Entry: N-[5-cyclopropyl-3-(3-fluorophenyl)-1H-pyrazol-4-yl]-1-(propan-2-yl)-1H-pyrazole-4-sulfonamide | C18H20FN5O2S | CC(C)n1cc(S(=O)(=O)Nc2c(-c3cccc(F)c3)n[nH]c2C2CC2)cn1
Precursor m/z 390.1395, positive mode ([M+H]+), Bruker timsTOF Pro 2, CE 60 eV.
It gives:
(216.0940; 25) (C12H11FN3+)
(201.0711; 23)
(199.0680; 21) (C12H8FN2+)
(172.0566; 21) (C11H7FN+)
(149.0531; 12)
(123.0483; 69)
(122.0409; 100)
(95.0610; 32)
CCS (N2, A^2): 191.8
